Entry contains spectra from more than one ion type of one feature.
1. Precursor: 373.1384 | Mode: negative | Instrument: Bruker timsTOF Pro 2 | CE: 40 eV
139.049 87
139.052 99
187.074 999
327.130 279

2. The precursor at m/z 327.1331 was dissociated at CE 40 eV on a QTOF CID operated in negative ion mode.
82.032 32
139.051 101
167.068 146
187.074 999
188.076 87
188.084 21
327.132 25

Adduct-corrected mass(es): 328.1402 from 373.1384 as [M+HCOO]-, 328.1404 from 327.1331 as [M-H]-.
formula	C16H19F3N2O2
fragments	from the [M-H]- precursor, 187.074 C10H10F3-; 167.068 C10H9F2-; 139.051 C6H7N2O2-
smiles	FC(F)(F)c1cccc(C(C)(C)CNC(=O)C2CCC(=O)N2)c1
